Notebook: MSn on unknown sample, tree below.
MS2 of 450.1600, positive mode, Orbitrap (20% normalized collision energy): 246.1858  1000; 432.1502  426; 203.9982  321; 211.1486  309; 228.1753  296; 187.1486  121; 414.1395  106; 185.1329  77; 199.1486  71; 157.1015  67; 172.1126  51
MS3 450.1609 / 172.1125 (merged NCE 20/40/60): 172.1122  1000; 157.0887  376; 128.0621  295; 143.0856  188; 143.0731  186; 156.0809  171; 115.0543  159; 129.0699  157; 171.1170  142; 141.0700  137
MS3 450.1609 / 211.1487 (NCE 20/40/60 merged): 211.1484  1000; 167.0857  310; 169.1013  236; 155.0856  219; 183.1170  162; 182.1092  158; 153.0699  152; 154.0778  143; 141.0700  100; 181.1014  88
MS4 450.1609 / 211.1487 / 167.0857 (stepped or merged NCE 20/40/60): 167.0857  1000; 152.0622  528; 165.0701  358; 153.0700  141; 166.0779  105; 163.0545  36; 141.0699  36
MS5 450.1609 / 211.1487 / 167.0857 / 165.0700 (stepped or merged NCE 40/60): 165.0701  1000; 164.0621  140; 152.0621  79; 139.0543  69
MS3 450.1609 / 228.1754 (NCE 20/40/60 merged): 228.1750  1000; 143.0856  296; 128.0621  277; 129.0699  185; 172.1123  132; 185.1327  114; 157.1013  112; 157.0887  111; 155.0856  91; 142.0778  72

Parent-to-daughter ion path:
C24H30Cl2NO3+, minus C12H16Cl2O3 gives C12H14N+
C24H30Cl2NO3+, minus C8H11Cl2NO3 gives C16H19+, minus C3H8 gives C13H11+, minus H2 gives C13H9+
C24H30Cl2NO3+, minus C8H8Cl2O3 gives C16H22N+
Precursor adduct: [M+H]+
Elemental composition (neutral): C24H29Cl2NO3
Based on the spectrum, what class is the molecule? Organoheterocyclic compounds > Tetrahydroisoquinolines
Enter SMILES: CC1c2cccc(CCC(C)(C)O)c2CC(CO)N1C(=O)Cc1c(Cl)cccc1Cl
Compound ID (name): Mevidalen
